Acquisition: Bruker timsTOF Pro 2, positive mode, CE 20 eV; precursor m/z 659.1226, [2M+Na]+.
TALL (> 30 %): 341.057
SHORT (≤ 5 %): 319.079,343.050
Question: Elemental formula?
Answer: C15H14N2O4S
